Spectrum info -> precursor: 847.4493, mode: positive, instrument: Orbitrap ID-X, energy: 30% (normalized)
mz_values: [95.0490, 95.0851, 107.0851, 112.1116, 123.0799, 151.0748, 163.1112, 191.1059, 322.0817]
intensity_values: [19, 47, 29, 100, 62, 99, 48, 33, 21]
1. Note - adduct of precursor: [M+H]+
2. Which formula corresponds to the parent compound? C46H62N4O11
3. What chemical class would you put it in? Macrolactams
4. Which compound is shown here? Rifabutin
5. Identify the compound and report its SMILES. COC1C=COC2(C)Oc3c(C)c(O)c4c(c3C2=O)C2=NC3(CCN(CC(C)C)CC3)NC2=C(NC(=O)C(C)=CC=CC(C)C(O)C(C)C(O)C(C)C(OC(C)=O)C1C)C4=O
